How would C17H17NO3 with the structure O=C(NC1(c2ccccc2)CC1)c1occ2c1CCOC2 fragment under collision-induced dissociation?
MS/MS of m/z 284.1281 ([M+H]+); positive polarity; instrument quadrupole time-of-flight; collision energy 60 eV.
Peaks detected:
strong, over 30% | 93.034 121.029
medium, 5 to 30% | 91.055 115.055 151.040
weak, up to 5% | 65.038 117.070
